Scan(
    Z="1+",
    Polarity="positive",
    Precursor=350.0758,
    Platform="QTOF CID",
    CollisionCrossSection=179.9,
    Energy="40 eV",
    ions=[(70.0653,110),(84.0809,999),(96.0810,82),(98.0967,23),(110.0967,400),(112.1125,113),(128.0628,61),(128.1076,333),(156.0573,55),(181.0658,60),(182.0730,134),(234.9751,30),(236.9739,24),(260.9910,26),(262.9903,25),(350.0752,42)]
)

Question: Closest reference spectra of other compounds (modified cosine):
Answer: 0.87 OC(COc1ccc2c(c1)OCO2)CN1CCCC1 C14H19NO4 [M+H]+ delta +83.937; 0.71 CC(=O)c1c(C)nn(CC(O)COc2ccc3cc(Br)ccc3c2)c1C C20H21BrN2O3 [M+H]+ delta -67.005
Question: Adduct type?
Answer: [M+H]+
Question: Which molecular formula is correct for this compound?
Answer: C17H20BrNO2
Question: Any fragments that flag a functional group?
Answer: 70.0653 = pyrrolinium (proline/pyrrolidine immonium)
Question: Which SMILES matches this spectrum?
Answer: OC(COc1ccc2cc(Br)ccc2c1)CN1CCCC1
